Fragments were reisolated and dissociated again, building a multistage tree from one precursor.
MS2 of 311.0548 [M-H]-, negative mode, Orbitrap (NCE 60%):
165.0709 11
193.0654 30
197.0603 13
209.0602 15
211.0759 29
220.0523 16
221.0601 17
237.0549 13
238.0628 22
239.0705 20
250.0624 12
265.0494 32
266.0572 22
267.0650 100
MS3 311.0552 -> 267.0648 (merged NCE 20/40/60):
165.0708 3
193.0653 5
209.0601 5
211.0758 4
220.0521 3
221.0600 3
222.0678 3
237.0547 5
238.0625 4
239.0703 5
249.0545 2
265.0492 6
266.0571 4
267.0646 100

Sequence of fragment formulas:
C17H11O6- -(CO2)-> C16H11O4-
formula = C17H12O6
smiles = O=C(O)c1cc(-c2ccc(O)c(O)c2)c2cc(O)c(O)cc2c1
name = KS IV
